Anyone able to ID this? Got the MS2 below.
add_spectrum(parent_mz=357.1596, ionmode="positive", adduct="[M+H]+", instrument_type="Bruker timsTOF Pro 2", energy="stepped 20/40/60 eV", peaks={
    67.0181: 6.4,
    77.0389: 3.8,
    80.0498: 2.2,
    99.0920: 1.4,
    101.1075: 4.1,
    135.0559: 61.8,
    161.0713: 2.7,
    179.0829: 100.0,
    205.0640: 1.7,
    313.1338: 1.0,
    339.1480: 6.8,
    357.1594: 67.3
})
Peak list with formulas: 339.1480 C15H23N4O3S+; 179.0829 C9H11N2O2+; 135.0559 C7H7N2O+; 101.1075 C5H13N2+; 67.0181 C4H3O+. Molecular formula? C15H24N4O4S. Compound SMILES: CC1Cc2c(C(=O)N3CCCN(S(C)(=O)=O)CC3)n[nH]c2C(C)O1. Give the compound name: rac-1-[(5R,7S)-5,7-dimethyl-1H,4H,5H,7H-pyrano[3,4-c]pyrazole-3-carbonyl]-4-methanesulfonyl-1,4-diazepane.
